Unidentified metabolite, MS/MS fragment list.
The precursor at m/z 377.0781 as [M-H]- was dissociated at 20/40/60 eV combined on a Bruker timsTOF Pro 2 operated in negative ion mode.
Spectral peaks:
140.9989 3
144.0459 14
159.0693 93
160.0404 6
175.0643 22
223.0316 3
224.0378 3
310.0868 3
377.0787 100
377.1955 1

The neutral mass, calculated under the [M-H]- assumption, is 377.0781 + 1.0073 = 378.0854 Da.
Formula: C18H16F2N2O3S, +1.1 ppm, RDBE 11 (one of 166 candidates at 10 ppm).
Assigned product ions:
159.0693 C10H9NO-, loss of C8H6F2NO2S
144.0459 C9H6NO-, loss of C9H9F2NO2S
Spectrum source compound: N1C(=O)C(C)(C)c2cc(S(=O)(=O)N3Cc4cc(F)c(F)cc4C3)ccc21, C18H16F2N2O3S.
